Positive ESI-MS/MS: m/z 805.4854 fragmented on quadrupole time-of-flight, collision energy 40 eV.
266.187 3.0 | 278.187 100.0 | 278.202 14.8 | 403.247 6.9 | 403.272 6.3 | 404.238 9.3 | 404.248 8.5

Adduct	[2M+H]+
Formula	C20H30N6O3
Fragments	278.187 C15H24N3O2+
Smiles	COCCn1cc(C2C(CNC(=O)c3c[nH]c(C)n3)CC(=O)N2C(C)(C)C)cn1
